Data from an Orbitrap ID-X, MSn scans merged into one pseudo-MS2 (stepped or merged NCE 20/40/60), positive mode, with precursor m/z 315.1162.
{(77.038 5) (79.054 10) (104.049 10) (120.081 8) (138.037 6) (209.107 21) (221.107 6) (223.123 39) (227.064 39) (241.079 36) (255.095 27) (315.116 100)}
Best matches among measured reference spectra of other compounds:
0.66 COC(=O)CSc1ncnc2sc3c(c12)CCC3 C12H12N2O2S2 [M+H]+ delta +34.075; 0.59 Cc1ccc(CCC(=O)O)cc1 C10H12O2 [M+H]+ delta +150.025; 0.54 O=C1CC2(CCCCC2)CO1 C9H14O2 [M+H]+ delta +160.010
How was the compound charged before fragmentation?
[M+H]+
What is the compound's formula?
C17H18N2O2S
Fragment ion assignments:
255.095 C15H15N2S+, 241.079 C14H13N2S+, 227.064 C13H11N2S+, 209.107 C14H13N2+, 79.054 C6H7+
Class-specific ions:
77.038 = phenyl
Compound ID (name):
methyl 2-[(2-phenyl-5,6,7,8-tetrahydroquinazolin-4-yl)sulfanyl]acetate
Canonical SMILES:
COC(=O)CSc1nc(-c2ccccc2)nc2c1CCCC2
